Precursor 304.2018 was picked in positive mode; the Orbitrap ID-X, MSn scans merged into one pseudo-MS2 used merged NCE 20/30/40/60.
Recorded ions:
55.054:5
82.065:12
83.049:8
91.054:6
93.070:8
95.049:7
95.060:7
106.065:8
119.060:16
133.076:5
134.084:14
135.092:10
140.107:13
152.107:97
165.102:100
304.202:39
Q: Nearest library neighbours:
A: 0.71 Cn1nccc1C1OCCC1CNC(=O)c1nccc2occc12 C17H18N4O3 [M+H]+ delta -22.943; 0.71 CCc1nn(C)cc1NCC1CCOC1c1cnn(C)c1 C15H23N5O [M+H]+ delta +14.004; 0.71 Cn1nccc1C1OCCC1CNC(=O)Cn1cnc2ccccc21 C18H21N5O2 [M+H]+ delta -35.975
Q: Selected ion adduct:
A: [M+H]+
Q: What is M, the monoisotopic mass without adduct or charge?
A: 303.1947
Q: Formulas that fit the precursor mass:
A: C17H25N3O2 (-0.5 ppm), C12H26ClN7 (+2.3 ppm), C12H25F4N3O (+3.8 ppm); 6 CHNOPSFCl formulas within 5 ppm
Q: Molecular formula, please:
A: C17H25N3O2
Q: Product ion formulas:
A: 165.102 C9H13N2O+; 152.107 C9H14NO+; 140.107 C8H14NO+; 135.092 C8H11N2+; 134.084 C8H10N2+; 119.060 C7H7N2+; 93.070 C7H9+; 82.065 C5H8N+
Q: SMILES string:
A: Cn1nccc1C1OCCC1CN1CC2CC3CC2C1C3O
